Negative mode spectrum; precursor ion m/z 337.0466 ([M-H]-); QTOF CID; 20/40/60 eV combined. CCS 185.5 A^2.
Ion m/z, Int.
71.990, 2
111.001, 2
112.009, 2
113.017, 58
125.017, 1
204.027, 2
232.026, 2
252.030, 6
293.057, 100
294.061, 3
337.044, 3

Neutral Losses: CO2 (carbon dioxide) to 293.057
Formula: C15H12F2N2O3S
Smiles: O=C(O)c1csc(CNC(=O)C2CC2c2ccc(F)cc2F)n1
